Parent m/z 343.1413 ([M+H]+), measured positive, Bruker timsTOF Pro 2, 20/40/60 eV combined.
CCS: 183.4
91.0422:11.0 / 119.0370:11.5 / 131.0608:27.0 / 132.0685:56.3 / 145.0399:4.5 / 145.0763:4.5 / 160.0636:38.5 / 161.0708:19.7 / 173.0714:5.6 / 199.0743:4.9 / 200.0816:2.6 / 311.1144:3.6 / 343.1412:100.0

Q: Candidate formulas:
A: C17H18N4O4 (+3.6 ppm), C15H26ClF2O2P (+3.9 ppm), C11H23FN4O5S (-9.6 ppm); 67 CHNOPSFCl formulas within 10 ppm
Q: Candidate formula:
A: C17H18N4O4
Q: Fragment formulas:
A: 173.0714 C10H9N2O+, 161.0708 C9H9N2O+, 160.0636 C9H8N2O+, 132.0685 C8H8N2+, 131.0608 C8H7N2+
Q: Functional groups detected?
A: methoxy, pyridine
Q: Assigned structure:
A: COC1(c2nnc(COc3cc4cnccc4nc3C)o2)CCOC1
